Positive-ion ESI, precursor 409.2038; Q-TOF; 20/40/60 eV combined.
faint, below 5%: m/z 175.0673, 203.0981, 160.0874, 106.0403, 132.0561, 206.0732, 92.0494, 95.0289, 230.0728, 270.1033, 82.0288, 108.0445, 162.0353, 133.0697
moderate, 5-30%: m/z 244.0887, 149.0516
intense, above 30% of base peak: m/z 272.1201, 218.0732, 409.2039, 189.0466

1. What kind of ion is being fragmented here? [M+H]+
2. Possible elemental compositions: C23H25FN4O2 (+0.9 ppm), C19H31ClF2N2O3 (-6.4 ppm), C15H32F3N2O5P (-8.7 ppm); 105 CHNOPSFCl formulas within 10 ppm
3. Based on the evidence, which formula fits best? C23H25FN4O2
4. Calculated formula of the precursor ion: C23H26FN4O2+
5. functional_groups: secondary amine; benzene ring; piperidine; pyrimidine; aryl fluoride
6. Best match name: 1-[4-(4-fluorophenoxy)pyrimidin-2-yl]-N-(2-phenoxyethyl)piperidin-4-amine
7. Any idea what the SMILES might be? Fc1ccc(Oc2ccnc(N3CCC(NCCOc4ccccc4)CC3)n2)cc1
